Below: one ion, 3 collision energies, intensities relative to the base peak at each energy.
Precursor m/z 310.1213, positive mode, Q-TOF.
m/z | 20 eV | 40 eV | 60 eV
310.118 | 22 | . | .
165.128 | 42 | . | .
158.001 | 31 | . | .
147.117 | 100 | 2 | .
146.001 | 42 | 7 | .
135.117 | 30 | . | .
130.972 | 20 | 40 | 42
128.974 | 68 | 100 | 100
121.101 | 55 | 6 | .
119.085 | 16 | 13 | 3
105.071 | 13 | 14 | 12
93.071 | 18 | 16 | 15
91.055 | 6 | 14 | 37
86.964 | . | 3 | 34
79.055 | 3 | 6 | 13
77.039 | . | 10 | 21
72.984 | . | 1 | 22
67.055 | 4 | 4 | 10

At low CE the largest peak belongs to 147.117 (C11H15+); by high CE, 128.974 (C5H2ClO2+) is largest.
Question: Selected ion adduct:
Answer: [M+H]+
Question: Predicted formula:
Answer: C16H20ClNO3
Question: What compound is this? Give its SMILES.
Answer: O=C(c1ccoc1Cl)N1CC2(CCC2)C1C1CCOCC1
Question: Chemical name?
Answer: 2-(2-chlorofuran-3-carbonyl)-1-(oxan-4-yl)-2-azaspiro[3.3]heptane
